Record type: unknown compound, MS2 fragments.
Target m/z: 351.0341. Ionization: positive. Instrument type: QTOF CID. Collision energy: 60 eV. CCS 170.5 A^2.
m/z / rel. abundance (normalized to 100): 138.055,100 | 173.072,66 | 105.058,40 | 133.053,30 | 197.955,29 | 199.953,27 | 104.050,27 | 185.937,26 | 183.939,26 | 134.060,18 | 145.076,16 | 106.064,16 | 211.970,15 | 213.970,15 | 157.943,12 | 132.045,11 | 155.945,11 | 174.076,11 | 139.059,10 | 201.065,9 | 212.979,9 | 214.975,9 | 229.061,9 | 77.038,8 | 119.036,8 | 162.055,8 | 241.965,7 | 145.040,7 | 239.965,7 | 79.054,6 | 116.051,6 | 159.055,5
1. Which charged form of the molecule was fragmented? [M+H]+
2. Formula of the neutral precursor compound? C15H15BrN2O3
3. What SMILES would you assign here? CC(C)c1cc(C(=O)N2CCOc3c(Br)cccc32)no1
